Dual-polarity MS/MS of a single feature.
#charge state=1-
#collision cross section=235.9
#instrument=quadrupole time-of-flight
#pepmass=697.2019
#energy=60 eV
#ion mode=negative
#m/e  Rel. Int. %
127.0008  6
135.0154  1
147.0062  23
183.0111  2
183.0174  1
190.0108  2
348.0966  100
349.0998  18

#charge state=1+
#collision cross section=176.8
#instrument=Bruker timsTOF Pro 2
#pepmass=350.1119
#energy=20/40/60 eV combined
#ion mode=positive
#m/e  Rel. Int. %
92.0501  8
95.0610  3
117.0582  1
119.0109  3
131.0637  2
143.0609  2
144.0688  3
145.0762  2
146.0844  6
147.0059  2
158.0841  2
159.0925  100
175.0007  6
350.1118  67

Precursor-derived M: 349.1046 from 697.2019 as [2M-H]-; 349.1046 from 350.1119 as [M+H]+.
Q: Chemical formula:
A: C17H14F3N3O2
Q: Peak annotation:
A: from the [M+H]+ precursor, 175.0007 C7H2F3O2+; 146.0844 C9H10N2+; 144.0688 C9H8N2+; 119.0109 C5H2F3+
Q: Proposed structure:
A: c1ccn2cc(CCNC(=O)c3cc(F)c(F)c(O)c3F)nc2c1C
Q: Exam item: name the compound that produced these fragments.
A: 2,4,5-trifluoro-3-hydroxy-N-(2-{8-methylimidazo[1,2-a]pyridin-2-yl}ethyl)benzamide
